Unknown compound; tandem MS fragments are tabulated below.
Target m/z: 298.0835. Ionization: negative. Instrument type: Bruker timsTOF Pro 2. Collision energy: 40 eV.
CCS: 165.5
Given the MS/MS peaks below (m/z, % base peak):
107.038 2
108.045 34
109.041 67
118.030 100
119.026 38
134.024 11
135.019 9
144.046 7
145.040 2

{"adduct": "[M-H]-", "formula": "C15H13N3O4", "smiles": "O=C(CC1Oc2ccccc2NC1=O)Nc1cccnc1O"}
